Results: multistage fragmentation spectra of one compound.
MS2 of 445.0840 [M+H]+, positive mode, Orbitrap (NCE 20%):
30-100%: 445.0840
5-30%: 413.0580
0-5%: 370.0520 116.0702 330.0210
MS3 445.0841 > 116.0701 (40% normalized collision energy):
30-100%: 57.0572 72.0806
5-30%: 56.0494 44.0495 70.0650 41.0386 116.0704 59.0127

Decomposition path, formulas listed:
C15H22IN6O2+ -(C10H12IN5)-> C5H10NO2+
- MolecularFormula: C15H21IN6O2
- Inferred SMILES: COC(=O)NC(C)CNc1nccc(-c2cn(C(C)C)nc2I)n1
